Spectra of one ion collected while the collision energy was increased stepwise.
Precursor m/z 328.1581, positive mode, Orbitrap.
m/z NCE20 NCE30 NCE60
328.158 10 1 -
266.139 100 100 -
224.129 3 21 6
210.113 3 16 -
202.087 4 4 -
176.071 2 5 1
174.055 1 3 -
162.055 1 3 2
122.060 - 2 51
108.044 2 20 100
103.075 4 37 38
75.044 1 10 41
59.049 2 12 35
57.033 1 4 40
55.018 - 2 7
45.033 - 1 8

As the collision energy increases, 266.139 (C14H20NO4+) gives way to 108.044 (C6H6NO+) as the dominant ion.
Adduct	[M]+
Formula	C16H26NO4S+
Name	Suplatast
Smiles	c1cc(NC(=O)CC[S+](C)C)ccc1OCC(O)COCC
